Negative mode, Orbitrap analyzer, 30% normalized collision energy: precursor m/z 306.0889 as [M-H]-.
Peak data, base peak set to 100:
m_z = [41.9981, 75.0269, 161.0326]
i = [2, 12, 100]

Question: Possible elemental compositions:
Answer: C11H18ClF4NO2 (-0.1 ppm), C10H19ClN5O2P (-1.0 ppm), C12H16F3N3OS (-1.4 ppm), C9H14F5N3O3 (+2.1 ppm), C15H18NO4P (-3.8 ppm); 23 CHNOPSFCl formulas within 5 ppm
Question: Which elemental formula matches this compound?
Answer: C12H16F3N3OS
Question: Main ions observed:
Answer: 161.0326 C6H4F3N2-; 75.0269 C3H7S-
Question: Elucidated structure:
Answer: CC(C)SCCNC(=O)Nc1cc(C(F)(F)F)ccn1
